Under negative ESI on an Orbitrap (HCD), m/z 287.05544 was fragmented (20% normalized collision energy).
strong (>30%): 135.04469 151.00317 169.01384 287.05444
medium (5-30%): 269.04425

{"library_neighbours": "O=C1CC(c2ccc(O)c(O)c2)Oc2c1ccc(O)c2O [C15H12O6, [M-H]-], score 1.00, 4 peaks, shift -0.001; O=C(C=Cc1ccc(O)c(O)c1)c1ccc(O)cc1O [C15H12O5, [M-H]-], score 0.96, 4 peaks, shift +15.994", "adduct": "[M-H]-", "formula": "C15H12O6", "class": "Phenylpropanoids and polyketides > Linear 1,3-diarylpropanoids > Chalcones and dihydrochalcones", "np_class": "Shikimates and Phenylpropanoids > Flavonoids", "name": "Okanin", "smiles": "O=C(C=Cc1ccc(O)c(O)c1)c1ccc(O)c(O)c1O", "reported_from": "Cacia confusa, Acacia confusa and others"}
